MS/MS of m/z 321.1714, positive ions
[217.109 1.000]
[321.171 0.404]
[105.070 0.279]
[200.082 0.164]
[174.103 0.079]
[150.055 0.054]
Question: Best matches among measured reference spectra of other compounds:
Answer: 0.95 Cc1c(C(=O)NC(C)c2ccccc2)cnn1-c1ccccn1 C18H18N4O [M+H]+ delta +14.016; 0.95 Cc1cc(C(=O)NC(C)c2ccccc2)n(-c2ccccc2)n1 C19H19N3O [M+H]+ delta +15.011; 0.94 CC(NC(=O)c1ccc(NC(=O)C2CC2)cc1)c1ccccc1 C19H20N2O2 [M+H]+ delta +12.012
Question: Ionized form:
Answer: [M+H]+
Question: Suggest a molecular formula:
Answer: C19H20N4O
Question: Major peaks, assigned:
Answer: 217.109 C11H13N4O+; 200.082 C11H10N3O+; 174.103 C10H12N3+; 105.070 C8H9+
Question: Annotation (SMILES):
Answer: CC(NC(=O)NCc1ccccc1-n1ccnc1)c1ccccc1
Question: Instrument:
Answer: Orbitrap ID-X
Question: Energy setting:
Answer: NCE 20%
